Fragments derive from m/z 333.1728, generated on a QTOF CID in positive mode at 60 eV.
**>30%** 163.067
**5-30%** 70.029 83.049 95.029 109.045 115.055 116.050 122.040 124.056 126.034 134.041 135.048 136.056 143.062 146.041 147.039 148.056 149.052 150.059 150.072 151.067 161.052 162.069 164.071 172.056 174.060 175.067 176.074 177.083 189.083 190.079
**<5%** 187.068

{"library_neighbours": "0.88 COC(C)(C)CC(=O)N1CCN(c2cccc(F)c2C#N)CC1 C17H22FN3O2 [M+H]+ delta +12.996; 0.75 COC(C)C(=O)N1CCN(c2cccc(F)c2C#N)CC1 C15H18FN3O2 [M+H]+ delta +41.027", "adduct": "[M+H]+", "neutral_mass": "332.1649", "formula": "C17H21FN4O2", "fragments": "189.083 C11H10FN2+, 163.067 C9H8FN2+, 149.052 C8H6FN2+, 146.041 C9H5FN+, 136.056 C8H7FN+", "diagnostic_ions": "109.045 = fluorobenzyl", "rdbe": "9", "groups": "aniline nitrogen, nitrile, urea, benzene ring, piperazine, aryl fluoride", "name": "4-(2-cyano-3-fluorophenyl)-N-[(oxolan-2-yl)methyl]piperazine-1-carboxamide", "smiles": "N#Cc1c(F)cccc1N1CCN(C(=O)NCC2CCCO2)CC1"}
